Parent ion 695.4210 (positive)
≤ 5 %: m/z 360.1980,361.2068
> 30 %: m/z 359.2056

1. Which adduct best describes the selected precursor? [2M+Na]+
2. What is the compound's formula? C17H28N4O3
3. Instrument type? Bruker timsTOF Pro 2
4. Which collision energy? 40 eV
5. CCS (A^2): 283.3
